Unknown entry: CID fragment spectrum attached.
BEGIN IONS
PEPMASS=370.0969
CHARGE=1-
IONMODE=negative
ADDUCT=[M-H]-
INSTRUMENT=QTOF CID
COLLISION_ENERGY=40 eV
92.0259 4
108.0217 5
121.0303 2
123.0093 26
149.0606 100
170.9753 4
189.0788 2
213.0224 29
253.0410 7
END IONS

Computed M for [M-H]-: 370.0969 + 1.0073 = 371.1042
The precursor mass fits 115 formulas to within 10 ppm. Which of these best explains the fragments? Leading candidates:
C16H21NO7S +0.8 ppm, 100%
C14H23F2NO4S2 +1.4 ppm, 100%
C13H22FNO8S -2.3 ppm, 100%
Tie-break: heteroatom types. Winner C16H21NO7S (+0.8 ppm, RDBE 7); runner-up C14H23F2NO4S2 needs more element kinds.
Explained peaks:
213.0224 C9H9O4S-, loss of C7H11NO3
170.9753 C6H3O4S-, loss of C10H17NO3
149.0606 C9H9O2-, loss of C7H11NO5S
123.0093 C6H3O3-, loss of C10H17NO4S
108.0217 C6H4O2-, loss of C10H16NO5S
Parts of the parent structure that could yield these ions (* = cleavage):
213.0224 *S(=O)(=O)c1cccc2c1OCCCO2
149.0606 *c1cccc2c1OCCCO2
Taken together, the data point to 1-(3,4-dihydro-2H-1,5-benzodioxepine-6-sulfonyl)-2-(methoxymethyl)pyrrolidine-2-carboxylic acid (C16H21NO7S; COCC1(C(=O)O)CCCN1S(=O)(=O)c1cccc2c1OCCCO2).
